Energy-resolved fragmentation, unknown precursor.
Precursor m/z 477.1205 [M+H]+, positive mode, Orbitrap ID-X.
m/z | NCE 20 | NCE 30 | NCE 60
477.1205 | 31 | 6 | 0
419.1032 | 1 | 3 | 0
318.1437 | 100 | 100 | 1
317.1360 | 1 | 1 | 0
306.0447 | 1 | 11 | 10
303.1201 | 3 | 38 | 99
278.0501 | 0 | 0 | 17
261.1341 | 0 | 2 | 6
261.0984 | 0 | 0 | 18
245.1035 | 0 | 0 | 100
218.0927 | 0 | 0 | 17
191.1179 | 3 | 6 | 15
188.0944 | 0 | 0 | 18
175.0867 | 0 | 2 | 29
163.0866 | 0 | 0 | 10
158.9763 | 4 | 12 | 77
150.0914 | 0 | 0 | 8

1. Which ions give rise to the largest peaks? 318.1437 C14H18N6O3+; 306.0447 C16H14Cl2NO+; 303.1201 C13H15N6O3+; 278.0501 C15H14Cl2N+; 191.1179 C11H15N2O+; 158.9763 C7H5Cl2+
2. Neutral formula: C21H22Cl2N6O3
3. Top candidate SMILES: c1(C(=O)NN=Cc2ccc(N(CC)CC)cc2OCc2ccc(Cl)cc2Cl)nonc1N
4. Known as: 4-amino-N'-[2-[(2,4-dichlorobenzyl)oxy]-4-(diethylamino)benzylidene]-1,2,5-oxadiazole-3-carbohydrazide
